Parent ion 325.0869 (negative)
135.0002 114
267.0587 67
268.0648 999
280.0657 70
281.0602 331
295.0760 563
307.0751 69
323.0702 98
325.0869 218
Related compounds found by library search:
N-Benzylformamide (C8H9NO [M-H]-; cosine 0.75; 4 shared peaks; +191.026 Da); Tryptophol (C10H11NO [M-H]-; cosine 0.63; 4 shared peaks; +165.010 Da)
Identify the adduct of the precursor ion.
[M-H]-
Exact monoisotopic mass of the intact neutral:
326.0934
Which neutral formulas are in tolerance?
C8H17F3N2O8 (+1.5 ppm), C17H15ClN4O (+2.3 ppm), C16H15N4O2P (+2.8 ppm), C11H16F2N2O7 (+5.0 ppm); 40 CHNOPSFCl formulas within 5 ppm
Empirical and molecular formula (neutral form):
C17H15ClN4O
Structure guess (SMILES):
OCCNc1nc(-c2ccccc2)nnc1-c1ccc(Cl)cc1
MS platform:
Orbitrap ID-X
Collision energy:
NCE 45
